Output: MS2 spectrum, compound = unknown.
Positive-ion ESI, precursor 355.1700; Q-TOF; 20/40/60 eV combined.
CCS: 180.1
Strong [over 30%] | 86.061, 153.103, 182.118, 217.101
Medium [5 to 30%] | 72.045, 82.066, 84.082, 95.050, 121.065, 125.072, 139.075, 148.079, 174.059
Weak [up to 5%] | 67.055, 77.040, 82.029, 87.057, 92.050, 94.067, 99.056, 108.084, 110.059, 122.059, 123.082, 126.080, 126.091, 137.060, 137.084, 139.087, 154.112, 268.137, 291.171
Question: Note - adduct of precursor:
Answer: [M+H]+
Question: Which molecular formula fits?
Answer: C17H26N2O4S
Question: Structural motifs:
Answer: urea, morpholine, furan
Question: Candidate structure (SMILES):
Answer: CCc1ccc(C2COCCN2C(=O)NCC2(S(C)=O)CCC2)o1
